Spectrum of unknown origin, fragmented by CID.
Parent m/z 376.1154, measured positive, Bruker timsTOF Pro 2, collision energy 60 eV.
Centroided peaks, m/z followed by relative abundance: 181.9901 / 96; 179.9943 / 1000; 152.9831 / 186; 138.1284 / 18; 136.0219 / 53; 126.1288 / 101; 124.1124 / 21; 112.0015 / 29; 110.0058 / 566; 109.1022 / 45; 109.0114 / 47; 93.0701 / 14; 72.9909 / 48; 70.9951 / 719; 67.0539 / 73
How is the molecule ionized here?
[M+H]+
Formula:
C18H21N3O2S2
Give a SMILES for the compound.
CCC1CCC2(CC1)NC(=O)N(Cc1csc(-c3cccs3)n1)C2=O
